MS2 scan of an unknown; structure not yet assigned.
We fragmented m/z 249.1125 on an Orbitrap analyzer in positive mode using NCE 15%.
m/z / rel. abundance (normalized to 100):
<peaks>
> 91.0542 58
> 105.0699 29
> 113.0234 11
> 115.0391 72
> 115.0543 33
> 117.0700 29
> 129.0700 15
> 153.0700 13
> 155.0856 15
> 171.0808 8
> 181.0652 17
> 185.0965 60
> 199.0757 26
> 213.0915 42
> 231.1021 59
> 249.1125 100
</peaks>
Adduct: [M+H]+
Neutral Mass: 248.1049
Precursor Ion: C14H17O4+
Fragments: 231.1021 C14H15O3+, 185.0965 C13H13O+, 115.0391 C5H7O3+
Neutral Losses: H2O (water) to 231.1021
Diagnostic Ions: 91.0542 = benzyl/tropylium
Formula: C14H16O4
Rdbe: 7
Class: Phenylpropanoids and polyketides > Kavalactones
Np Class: Shikimates and Phenylpropanoids / Styrylpyrones / Kavalactones and derivatives
Groups: lactone, alcohol, methoxy, benzene ring
Smiles: COC1=CC(=O)OC(CCc2ccccc2)C1O
Name: (+)-Dihydrokawain-5-ol
